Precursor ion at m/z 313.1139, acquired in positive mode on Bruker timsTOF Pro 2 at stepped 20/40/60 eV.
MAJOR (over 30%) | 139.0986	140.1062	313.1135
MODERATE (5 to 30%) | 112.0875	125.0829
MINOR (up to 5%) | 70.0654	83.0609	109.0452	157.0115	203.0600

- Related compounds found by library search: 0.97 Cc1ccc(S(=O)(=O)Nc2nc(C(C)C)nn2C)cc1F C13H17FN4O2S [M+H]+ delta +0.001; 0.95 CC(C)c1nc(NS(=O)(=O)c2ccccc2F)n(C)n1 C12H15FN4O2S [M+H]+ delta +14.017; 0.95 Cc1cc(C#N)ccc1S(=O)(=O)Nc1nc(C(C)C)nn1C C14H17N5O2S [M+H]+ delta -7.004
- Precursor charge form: [M+H]+
- Predicted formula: C13H17FN4O2S
- SMILES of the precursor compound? c1(S(=O)(=O)Nc2nc(C(C)C)nn2C)ccc(F)c(C)c1
